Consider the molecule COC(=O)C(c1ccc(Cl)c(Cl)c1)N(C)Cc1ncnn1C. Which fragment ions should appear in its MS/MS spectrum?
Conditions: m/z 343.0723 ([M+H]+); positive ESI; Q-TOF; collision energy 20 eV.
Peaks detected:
188.987; 7 C8H7Cl2O+
216.982; 27 C9H7Cl2O2+
232.030; 3 C10H12Cl2NO+
260.024; 100 C11H12Cl2NO2+
283.052; 13 C12H13Cl2N4+
300.030; 8
343.073; 22 C14H17Cl2N4O2+
